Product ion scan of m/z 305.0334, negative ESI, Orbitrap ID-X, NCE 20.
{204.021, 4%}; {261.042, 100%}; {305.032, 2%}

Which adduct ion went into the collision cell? [M-H]-
Which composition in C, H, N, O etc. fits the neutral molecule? C14H11ClN2O4
Formula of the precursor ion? C14H10ClN2O4-
Annotated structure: O=C(O)CNC(=O)c1ncc(-c2cccc(Cl)c2)cc1O
Identity: Vadadustat
